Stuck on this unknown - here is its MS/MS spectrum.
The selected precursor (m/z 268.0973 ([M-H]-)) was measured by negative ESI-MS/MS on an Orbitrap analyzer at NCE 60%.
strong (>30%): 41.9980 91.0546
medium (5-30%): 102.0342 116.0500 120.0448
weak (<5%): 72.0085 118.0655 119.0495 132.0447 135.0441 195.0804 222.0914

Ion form [M-H]-; neutral M computed as 268.0973 + 1.0073 = 269.1046.
11 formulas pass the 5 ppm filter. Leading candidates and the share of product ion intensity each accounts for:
C10H16N5O2P +1.5 ppm, 99%
C16H15NO3 -2.3 ppm, 100%
C9H12FN7O2 +3.4 ppm, 99%
Fragment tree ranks C16H15NO3 first (-2.3 ppm, RDBE 10).
Peak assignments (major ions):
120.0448 C7H6NO-, loss of C9H8O2
116.0500 C8H6N-, loss of C8H8O3
102.0342 C7H4N-, loss of C9H10O3
91.0546 C7H7-, loss of C9H7NO3
41.9980 CNO-, loss of C15H14O2; cyanate
Substructure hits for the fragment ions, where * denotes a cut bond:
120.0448 *NC(=O)c1ccccc1
116.0500 *NC(*)Cc1ccccc1
91.0546 *Cc1ccccc1
What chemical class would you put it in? Organic acids and derivatives > Carboxylic acids and derivatives
Organisms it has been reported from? Penicillium brevicompactum
Annotated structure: N-Benzoyl-l-phenylalanine (C16H15NO3), O=C(NC(Cc1ccccc1)C(=O)O)c1ccccc1
Stereochemistry: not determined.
